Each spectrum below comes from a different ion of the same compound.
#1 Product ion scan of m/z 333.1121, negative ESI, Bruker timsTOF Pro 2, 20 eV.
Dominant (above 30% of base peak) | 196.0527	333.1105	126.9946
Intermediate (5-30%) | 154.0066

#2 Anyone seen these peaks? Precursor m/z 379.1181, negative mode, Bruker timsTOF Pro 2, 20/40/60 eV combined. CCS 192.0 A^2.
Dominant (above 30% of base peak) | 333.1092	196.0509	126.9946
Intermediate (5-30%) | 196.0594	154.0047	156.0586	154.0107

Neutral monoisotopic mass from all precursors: 334.1194 from 333.1121 as [M-H]-; 334.1199 from 379.1181 as [M+HCOO]-.
Q: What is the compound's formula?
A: C16H19ClN4O2
Q: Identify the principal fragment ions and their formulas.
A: from the [M-H]- precursor, 196.0527 C10H11ClNO-; 154.0066 C7H5ClNO-; 126.9946 C6H4ClO-
Q: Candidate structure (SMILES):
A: Cn1cc(CNC(=O)NC2CCCOc3cc(Cl)ccc32)cn1
